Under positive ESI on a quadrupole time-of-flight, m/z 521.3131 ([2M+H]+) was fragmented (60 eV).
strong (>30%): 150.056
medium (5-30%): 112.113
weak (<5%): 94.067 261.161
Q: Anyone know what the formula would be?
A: C15H20N2O2
Q: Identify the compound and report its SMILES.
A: Cc1cc(C)c(C(=O)N2CC3CCCC3C2)c(=O)[nH]1
